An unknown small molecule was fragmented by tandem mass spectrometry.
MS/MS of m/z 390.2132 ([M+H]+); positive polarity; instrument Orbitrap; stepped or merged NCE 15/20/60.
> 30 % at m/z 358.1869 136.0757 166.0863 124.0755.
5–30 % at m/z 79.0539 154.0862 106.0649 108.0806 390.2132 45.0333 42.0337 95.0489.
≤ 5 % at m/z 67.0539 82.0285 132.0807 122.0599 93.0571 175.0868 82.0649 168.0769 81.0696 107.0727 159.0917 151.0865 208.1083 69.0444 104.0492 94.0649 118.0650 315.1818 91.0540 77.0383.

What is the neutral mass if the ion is [M+H]+? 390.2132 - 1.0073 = 389.2059 Da.
Considering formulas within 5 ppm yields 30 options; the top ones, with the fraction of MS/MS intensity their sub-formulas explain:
C19H27N5O4 -1.0 ppm, 100%
C14H28ClN9O2 +1.2 ppm, 99%
C13H28N9O3P +1.7 ppm, 100%
Tie-break: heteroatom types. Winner C19H27N5O4 (-1.0 ppm, RDBE 9); runner-up C13H28N9O3P needs more element kinds.
What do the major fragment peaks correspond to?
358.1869 C18H24N5O3+, loss of methanol (CH4O)
166.0863 C9H12NO2+, loss of C10H16N4O2
154.0862 C8H12NO2+, loss of C11H16N4O2
136.0757 C8H10NO+, loss of C11H18N4O3
124.0755 C7H10NO+, loss of C12H18N4O3
108.0806 C7H10N+, loss of C12H18N4O4
106.0649 C7H8N+, loss of C12H20N4O4
Proposed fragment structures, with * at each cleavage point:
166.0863 *Cc1cc(COC)cnc1OC
154.0862 *c1cc(COC)cnc1OC
The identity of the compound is COCc1cnc(OC)c(CNC2CCN(c3cc(=O)n(C)c(=O)n3C)C2)c1, formula C19H27N5O4.
